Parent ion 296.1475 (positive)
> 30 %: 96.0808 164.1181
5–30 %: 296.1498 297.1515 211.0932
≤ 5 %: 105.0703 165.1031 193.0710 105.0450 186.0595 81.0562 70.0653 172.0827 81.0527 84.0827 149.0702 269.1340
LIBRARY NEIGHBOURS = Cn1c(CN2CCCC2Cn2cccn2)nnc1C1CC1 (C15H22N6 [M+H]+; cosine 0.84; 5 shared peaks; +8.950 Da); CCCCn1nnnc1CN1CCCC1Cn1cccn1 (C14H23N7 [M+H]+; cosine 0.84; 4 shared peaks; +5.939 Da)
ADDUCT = [M+Na]+
CANDIDATE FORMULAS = C9H19F4N5 (+2.3 ppm), C14H19N5O (-2.5 ppm), C6H21ClFN9 (-3.5 ppm); 9 CHNOPSFCl formulas within 10 ppm
FORMULA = C14H19N5O
FRAGMENTS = 164.1181 C9H14N3+; 96.0808 C6H10N+
SMILES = c1cnn(CC2CCCN2Cc2noc(C3CC3)n2)c1
INSTRUMENT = Bruker timsTOF Pro 2
COLLISION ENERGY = stepped 20/40/60 eV
CCS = 167.4
